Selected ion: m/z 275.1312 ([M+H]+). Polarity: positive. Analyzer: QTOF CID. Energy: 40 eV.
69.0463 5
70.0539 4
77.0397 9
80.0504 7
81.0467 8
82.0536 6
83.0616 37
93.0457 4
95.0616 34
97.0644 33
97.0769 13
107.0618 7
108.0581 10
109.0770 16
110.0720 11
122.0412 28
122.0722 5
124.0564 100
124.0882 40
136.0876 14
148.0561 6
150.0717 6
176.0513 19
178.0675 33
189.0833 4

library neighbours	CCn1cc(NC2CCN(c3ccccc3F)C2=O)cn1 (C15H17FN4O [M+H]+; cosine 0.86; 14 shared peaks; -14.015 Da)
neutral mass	274.1230
formula	C14H15FN4O
precursor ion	C14H16FN4O+
rdbe	9
smiles	Cn1cc(NC2CCN(c3ccccc3F)C2=O)cn1
